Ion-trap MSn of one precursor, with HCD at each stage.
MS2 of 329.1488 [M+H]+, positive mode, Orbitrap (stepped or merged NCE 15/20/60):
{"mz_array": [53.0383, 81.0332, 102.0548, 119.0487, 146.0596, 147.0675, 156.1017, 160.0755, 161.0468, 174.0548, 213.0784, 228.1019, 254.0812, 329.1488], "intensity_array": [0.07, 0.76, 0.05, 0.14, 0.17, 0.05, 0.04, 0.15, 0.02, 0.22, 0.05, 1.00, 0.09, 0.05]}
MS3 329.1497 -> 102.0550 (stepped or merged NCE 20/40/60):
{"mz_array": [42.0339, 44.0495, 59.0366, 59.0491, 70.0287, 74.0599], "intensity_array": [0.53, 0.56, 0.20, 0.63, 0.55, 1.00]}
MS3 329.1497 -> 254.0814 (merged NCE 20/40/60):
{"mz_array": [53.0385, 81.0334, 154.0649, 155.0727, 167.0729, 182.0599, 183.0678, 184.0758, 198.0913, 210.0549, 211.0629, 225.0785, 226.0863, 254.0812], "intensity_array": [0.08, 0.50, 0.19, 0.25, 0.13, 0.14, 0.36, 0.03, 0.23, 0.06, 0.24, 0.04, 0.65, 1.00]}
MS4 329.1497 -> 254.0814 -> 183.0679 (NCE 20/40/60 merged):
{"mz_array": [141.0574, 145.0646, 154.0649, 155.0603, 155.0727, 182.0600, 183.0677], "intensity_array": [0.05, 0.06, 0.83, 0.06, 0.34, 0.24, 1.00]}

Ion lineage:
C18H21N2O4+ -(C14H13NO2)-> C4H8NO2+
C18H21N2O4+ -(C3H9NO)-> C15H12NO3+
1. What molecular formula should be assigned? C18H20N2O4
2. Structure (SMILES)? COCCN(Cc1ccoc1)C(=O)c1cc2ccc(OC)cc2[nH]1
